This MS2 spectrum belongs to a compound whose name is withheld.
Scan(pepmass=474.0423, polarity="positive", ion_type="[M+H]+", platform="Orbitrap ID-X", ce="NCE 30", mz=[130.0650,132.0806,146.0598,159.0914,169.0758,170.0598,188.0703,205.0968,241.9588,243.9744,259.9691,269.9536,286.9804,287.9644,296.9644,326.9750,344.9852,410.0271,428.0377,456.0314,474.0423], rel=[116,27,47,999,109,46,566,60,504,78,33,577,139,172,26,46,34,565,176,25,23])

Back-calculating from [M+H]+, 474.0423 - 1.0073 yields a neutral mass of 473.0350 Da.
Entry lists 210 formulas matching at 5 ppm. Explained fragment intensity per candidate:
C17H11ClF3N5O6 +0.1 ppm, 82%
C16H11F4N7O2S2 -0.3 ppm, 82%
C15H14Cl2FN9O2S -0.4 ppm, 82%
C14H13F5N5O4PS +0.9 ppm, 82%
C22H17Cl2N3O3S -3.7 ppm, 99%
Fragment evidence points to C22H17Cl2N3O3S; deviation -3.7 ppm, 15 rings plus double bonds.
Assign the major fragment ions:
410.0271 C21H14Cl2N3S+, loss of CH4O3
269.9536 C11H6Cl2NOS+, loss of C11H12N2O2
241.9588 C10H6Cl2NS+, loss of C12H12N2O3
188.0703 C11H10NO2+, loss of C11H8Cl2N2OS
159.0914 C10H11N2+, loss of C12H7Cl2NO3S; tryptophan immonium
Substructure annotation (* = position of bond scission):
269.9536 *C(=O)Cc1csc(-c2c(Cl)cccc2Cl)n1
241.9588 *Cc1csc(-c2c(Cl)cccc2Cl)n1
188.0703 *C(Cc1c[nH]c2ccccc12)C(=O)O
159.0914 *NC(*)Cc1c[nH]c2ccccc12
Result: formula C22H17Cl2N3O3S, SMILES O=C(Cc1csc(-c2c(Cl)cccc2Cl)n1)NC(Cc1c[nH]c2ccccc12)C(=O)O
